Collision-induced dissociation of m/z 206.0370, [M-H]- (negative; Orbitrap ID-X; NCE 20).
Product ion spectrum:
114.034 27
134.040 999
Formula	C9H6FN3O2
Precursor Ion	C9H5FN3O2-
Name	1-(3-fluorophenyl)-1H-1,2,3-triazole-5-carboxylic acid
Smiles	O=C(O)c1cnnn1-c1cccc(F)c1
